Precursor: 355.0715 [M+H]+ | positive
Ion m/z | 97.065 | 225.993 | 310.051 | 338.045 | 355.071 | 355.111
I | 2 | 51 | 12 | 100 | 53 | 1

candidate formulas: C14H16ClN4O3P (-1.8 ppm), C15H16Cl2N4O2 (-2.3 ppm), C17H17F2O2PS (-3.6 ppm); 76 CHNOPSFCl formulas within 5 ppm
formula: C15H16Cl2N4O2
fragments: 338.045 C15H14Cl2N3O2+, 310.051 C14H14Cl2N3O+, 225.993 C9H6Cl2N3+
name: 4-{[(6,7-dichloroquinoxalin-2-yl)amino]methyl}oxane-4-carboxamide
smiles: NC(=O)C1(CNc2cnc3cc(Cl)c(Cl)cc3n2)CCOCC1
instrument: Orbitrap ID-X
collision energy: 20% (normalized)
